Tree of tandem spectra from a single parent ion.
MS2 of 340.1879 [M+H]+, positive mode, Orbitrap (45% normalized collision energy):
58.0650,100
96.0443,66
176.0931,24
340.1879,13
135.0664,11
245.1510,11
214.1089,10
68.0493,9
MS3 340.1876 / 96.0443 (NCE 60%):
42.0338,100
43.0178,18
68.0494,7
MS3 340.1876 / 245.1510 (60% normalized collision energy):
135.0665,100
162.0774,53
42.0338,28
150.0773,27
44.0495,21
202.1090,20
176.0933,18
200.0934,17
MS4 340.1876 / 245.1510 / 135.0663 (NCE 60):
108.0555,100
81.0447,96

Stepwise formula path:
C17H22N7O+, minus C12H16N6 gives C5H6NO+
C17H22N7O+, minus C5H5NO gives C12H17N6+, minus C6H10N2 gives C6H7N4+
Which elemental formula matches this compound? C17H21N7O
Assigned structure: N1(Cc2cc(C)no2)CC2CN(c3ncnc4c3ncn4C)CC2C1
